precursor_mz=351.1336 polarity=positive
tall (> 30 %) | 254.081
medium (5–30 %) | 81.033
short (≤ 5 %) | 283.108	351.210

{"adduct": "[M+H]+", "candidate_formulas": "C8H18F4N8OS (+0.8 ppm), C20H18N2O4 (-1.0 ppm), C13H23F4O4P (-2.0 ppm), C9H20F2N4O8 (+4.0 ppm), C20H21ClF2O (+4.1 ppm); 40 CHNOPSFCl formulas within 5 ppm", "formula": "C20H18N2O4", "fragments": "283.108 C16H15N2O3+, 254.081 C15H12NO3+, 81.033 C5H5O+", "smiles": "O=C(COc1ccccc1)Nc1cccc(C(=O)NCc2ccco2)c1", "instrument": "Orbitrap ID-X", "collision_energy": "20% (normalized)"}
